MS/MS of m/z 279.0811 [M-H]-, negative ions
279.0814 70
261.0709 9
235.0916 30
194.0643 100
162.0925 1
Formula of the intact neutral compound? C13H16N2O3S. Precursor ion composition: C13H15N2O3S-. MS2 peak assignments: 261.0709 C13H13N2O2S-, 235.0916 C12H15N2OS-, 194.0643 C10H12NOS-. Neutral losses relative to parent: H2O (water) to 261.0709, CO2 (carbon dioxide) to 235.0916. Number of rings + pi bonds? 7. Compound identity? 2-(3-methyl-1,2-thiazole-4-carbonyl)-octahydrocyclopenta[c]pyrrole-1-carboxylic acid. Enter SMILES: Cc1nscc1C(=O)N1CC2CCCC2C1C(=O)O. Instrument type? Bruker timsTOF Pro 2. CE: 20 eV. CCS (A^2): 162.9.
